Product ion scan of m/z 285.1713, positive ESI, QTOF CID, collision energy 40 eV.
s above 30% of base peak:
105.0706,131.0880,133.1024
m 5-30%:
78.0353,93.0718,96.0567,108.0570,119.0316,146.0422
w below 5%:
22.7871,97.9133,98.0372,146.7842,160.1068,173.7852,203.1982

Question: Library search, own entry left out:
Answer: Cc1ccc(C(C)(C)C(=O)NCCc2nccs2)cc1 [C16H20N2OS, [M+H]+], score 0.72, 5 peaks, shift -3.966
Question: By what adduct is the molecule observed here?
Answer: [M+H]+
Question: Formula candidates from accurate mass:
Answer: C16H20N4O (+1.1 ppm), C14H25N2O2P (-4.7 ppm), C10H22F2N4O3 (-6.9 ppm), C10H25ClN4O3 (+8.8 ppm); 17 CHNOPSFCl formulas within 10 ppm
Question: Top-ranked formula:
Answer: C16H20N4O
Question: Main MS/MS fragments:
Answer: 133.1024 C10H13+, 131.0880 C10H11+, 105.0706 C8H9+
Question: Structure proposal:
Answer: c1cc(C)c(C(C)NCC(=O)Nc2cccnn2)c(C)c1
